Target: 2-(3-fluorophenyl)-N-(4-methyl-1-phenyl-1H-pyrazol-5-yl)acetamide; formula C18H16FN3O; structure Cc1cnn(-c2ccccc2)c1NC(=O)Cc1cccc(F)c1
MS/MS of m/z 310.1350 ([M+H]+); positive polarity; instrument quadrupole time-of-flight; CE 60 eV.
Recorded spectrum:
{"mz": [77.039,83.030,92.050,93.057,103.055,104.051,106.066,109.046,117.058,118.065,119.061,120.081,128.050,130.066,131.061,132.069,142.054,157.077,159.080,174.103],
 "int": [267,177,132,94,269,113,79,853,133,108,282,190,131,999,90,697,81,117,110,80],
 "annotation": ["","","","","","","","C7H6F+","","C8H8N+","","","","","","","","","",""]}
